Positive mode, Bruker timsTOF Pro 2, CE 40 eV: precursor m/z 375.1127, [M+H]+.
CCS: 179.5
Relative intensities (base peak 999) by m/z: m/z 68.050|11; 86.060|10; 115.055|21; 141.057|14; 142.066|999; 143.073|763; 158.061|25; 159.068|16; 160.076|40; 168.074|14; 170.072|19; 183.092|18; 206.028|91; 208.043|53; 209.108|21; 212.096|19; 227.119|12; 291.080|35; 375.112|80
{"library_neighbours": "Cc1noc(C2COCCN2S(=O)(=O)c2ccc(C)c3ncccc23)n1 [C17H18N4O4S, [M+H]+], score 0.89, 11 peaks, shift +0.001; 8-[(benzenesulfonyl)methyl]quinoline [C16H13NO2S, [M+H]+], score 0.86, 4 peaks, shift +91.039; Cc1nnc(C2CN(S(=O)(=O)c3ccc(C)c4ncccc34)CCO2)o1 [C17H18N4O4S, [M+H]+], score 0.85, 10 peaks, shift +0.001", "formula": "C17H18N4O4S", "fragments": "291.080 C14H15N2O3S+, 208.043 C10H10NO2S+, 206.028 C10H8NO2S+, 143.073 C10H9N+, 142.066 C10H8N+", "smiles": "c1cnc2c(C)ccc(S(=O)(=O)N3CC(O)CC3c3nc(C)no3)c2c1"}
